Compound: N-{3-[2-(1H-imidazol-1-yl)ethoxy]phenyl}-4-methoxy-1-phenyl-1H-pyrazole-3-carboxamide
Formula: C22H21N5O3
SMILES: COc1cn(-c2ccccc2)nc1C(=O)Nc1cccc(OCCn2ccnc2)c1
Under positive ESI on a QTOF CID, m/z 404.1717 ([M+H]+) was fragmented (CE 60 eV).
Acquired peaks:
30-100%: 104.050 201.066
5-30%: 77.039 141.045 158.048 186.043
0-5%: 68.038 91.055 103.042 116.050 118.065 130.053 159.032
CCS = 200.6
